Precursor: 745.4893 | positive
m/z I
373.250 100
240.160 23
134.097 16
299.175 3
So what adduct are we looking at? [2M+H]+
Give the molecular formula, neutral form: C22H32N2O3
Which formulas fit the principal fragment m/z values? 373.250 C22H33N2O3+; 299.175 C18H23N2O2+; 240.160 C13H22NO3+; 134.097 C9H12N+
Translate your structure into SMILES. CCc1ccccc1N1CC(C(=O)N2CCC(OCC(C)C)CC2)CC1=O
MS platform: Bruker timsTOF Pro 2
Which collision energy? 20/40/60 eV combined
CCS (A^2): 287.0
